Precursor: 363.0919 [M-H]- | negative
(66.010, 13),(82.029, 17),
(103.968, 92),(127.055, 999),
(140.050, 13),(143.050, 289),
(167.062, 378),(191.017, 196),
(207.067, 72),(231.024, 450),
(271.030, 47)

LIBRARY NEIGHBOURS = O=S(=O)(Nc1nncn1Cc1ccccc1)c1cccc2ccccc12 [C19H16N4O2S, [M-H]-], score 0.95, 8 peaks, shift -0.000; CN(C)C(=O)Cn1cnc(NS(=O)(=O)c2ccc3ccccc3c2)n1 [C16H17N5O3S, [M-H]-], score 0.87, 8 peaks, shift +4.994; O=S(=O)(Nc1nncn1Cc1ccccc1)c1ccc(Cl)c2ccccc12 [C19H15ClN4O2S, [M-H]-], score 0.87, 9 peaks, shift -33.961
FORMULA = C19H16N4O2S
GROUPS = sulfonamide; benzene ring
SMILES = O=S(=O)(Nc1nncn1Cc1ccccc1)c1ccc2ccccc2c1
INSTRUMENT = Bruker timsTOF Pro 2
COLLISION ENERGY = 60 eV
CCS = 189.0
